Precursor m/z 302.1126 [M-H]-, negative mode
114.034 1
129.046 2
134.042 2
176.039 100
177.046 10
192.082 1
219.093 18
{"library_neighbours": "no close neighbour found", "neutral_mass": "303.1195", "formula": "C13H16F3N3O2", "fragments": "219.093 C12H12FN2O-", "rdbe": "6", "name": "3-(carbamoylamino)-N-propyl-N-(2,2,2-trifluoroethyl)benzamide", "smiles": "CCCN(CC(F)(F)F)C(=O)c1cccc(NC(N)=O)c1", "instrument": "Bruker timsTOF Pro 2", "collision_energy": "40 eV", "ccs": "174.9"}
